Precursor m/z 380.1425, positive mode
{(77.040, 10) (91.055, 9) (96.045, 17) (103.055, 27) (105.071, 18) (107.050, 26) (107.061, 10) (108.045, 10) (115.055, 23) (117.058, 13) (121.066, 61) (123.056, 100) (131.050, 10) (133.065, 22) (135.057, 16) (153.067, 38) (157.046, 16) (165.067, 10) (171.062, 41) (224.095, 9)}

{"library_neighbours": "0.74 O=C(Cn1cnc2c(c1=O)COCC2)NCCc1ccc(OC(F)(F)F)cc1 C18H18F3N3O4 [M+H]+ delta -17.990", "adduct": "[M+H]+", "formula": "C18H19F2N3O4", "fragments": "171.062 C9H9F2O+; 157.046 C8H7F2O+; 107.061 C6H7N2+", "rdbe": "10", "smiles": "O=C(Cn1cnc2c(c1=O)COCC2)NCCc1ccc(OC(F)F)cc1", "instrument": "Bruker timsTOF Pro 2", "collision_energy": "60 eV", "ccs": "178.4"}
